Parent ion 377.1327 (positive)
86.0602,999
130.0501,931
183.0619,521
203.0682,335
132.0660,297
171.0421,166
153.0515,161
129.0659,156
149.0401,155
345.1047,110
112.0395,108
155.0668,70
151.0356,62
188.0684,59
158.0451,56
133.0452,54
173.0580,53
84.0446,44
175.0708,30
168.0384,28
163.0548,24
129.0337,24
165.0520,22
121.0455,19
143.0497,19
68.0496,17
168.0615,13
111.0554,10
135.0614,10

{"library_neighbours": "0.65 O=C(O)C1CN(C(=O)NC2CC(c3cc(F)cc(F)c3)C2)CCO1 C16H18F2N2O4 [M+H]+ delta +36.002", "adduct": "[M+H]+", "formula": "C16H19F3N2O5", "precursor_ion": "C16H20F3N2O5+", "rdbe": "7", "groups": "carboxylic acid, methoxy, urea, benzene ring, morpholine, trifluoromethyl", "smiles": "COCC(NC(=O)N1CCOC(C(=O)O)C1)c1cccc(C(F)(F)F)c1", "instrument": "Bruker timsTOF Pro 2", "collision_energy": "40 eV", "ccs": "182.4"}
